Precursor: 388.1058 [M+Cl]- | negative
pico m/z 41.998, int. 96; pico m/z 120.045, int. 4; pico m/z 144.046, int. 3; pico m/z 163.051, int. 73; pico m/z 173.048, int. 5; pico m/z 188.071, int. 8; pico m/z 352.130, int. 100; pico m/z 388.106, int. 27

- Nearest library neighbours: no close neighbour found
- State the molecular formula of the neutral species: C19H19N3O4
- Predicted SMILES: COc1cccc(N2CC(NC(=O)c3cccc(C(N)=O)c3)CC2=O)c1
- MS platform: Orbitrap ID-X, MSn scans merged into one pseudo-MS2
- Collision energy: NCE 20/30/40/60 merged
